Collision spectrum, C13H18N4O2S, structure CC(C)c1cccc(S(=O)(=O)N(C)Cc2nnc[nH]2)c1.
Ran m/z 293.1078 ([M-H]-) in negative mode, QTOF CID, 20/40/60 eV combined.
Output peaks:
dominant, over 30%	212.075
intermediate, 5 to 30%	148.113	293.109	93.997
minor, up to 5%	64.971
CCS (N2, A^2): 164.5
